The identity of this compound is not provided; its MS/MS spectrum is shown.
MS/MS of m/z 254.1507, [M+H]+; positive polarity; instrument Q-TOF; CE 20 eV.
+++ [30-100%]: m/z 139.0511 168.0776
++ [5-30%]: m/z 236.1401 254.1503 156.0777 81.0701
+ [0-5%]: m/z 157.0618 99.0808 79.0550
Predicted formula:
C12H19N3O3
Q: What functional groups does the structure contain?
amide; alcohol; methoxy; pyrrolidine; pyrazole
Structure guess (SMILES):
COc1cc(C(=O)N2CCC(O)C2(C)C)nn1C
